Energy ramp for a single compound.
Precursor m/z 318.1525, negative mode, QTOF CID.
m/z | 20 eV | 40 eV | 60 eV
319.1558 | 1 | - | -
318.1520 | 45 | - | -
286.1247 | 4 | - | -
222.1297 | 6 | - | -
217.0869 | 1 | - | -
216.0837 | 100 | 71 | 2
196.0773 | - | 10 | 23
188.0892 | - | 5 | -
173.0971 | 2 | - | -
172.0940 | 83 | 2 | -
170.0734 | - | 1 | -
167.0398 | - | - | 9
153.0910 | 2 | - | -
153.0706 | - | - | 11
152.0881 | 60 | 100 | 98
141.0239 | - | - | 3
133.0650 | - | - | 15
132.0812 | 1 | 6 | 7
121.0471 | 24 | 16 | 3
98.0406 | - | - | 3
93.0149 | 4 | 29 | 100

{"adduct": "[M-H]-", "fragments": "216.0837 C10H12F2NO2-, 172.0940 C9H12F2N-, 121.0471 C5H7F2O-", "formula": "C15H23F2NO4", "smiles": "COC(=O)C1(NC(=O)C(F)(F)C2(O)CCC2)CCCCCC1", "name": "methyl 1-[2,2-difluoro-2-(1-hydroxycyclobutyl)acetamido]cycloheptane-1-carboxylate"}
